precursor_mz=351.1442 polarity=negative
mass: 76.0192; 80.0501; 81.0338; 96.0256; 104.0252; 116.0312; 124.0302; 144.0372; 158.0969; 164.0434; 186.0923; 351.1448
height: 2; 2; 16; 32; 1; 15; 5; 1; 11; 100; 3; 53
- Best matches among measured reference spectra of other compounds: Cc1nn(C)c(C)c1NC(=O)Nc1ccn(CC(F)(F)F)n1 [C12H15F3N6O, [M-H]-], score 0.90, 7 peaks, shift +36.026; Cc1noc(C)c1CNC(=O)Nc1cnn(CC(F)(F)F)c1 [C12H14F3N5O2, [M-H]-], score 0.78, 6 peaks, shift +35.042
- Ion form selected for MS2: [M-H]-
- Which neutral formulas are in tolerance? C9H21ClF4N8 (+0.3 ppm), C17H19F3N4O (+1.1 ppm), C9H23F3N6O3S (+2.9 ppm); 61 CHNOPSFCl formulas within 10 ppm
- Candidate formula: C17H19F3N4O
- State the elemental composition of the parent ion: C17H18F3N4O-
- Structure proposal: CC1(C)CC(NC(=O)Nc2ccn(CC(F)(F)F)n2)c2ccccc21
- Which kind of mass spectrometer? Bruker timsTOF Pro 2
- Which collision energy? stepped 20/40/60 eV
- Collision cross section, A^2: 190.8
